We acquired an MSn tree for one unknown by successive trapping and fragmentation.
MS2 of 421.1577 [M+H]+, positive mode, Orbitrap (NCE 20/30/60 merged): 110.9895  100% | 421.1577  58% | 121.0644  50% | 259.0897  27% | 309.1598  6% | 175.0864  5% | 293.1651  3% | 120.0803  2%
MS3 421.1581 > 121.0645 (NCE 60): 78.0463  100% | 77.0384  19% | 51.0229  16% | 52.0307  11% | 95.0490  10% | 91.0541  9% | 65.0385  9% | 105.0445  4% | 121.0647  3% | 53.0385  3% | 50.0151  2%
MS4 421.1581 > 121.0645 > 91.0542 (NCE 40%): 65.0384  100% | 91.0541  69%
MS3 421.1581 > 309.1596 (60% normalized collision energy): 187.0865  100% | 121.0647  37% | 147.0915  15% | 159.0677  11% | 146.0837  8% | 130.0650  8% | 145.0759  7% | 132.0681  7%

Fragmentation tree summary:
C24H25N2O3S+ -(C16H16N2O2S)-> C8H9O+ -(CH2O)-> C7H7+
C24H25N2O3S+ -(C5H4OS)-> C19H21N2O2+
- What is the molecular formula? C24H24N2O3S
- Which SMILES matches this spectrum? COc1ccc(CCC(=O)Nc2ccc3c(c2)CN(C(=O)c2cccs2)CC3)cc1
